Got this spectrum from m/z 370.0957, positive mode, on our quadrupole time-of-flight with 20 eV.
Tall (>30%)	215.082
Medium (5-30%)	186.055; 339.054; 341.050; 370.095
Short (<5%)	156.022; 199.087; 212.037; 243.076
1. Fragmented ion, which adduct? [M+H]+
2. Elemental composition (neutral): C19H16ClN3O3
3. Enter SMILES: CN1C(=O)c2ccccc2N2C(=O)CCC12C(=O)Nc1ccc(Cl)cc1
